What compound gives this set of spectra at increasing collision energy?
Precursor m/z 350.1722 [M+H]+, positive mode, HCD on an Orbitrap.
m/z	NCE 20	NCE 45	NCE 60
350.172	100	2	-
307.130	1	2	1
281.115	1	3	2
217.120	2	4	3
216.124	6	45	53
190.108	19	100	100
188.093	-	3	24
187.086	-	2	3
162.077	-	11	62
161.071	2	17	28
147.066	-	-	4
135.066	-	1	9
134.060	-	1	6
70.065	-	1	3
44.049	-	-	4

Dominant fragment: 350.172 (C18H20N7O+) at low energy, 190.108 (C9H12N5+) at high energy.
From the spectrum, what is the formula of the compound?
C18H19N7O
What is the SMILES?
c1cccc2nc(N3CCN(c4ncnc5c4ncn5CC)CC3)oc12
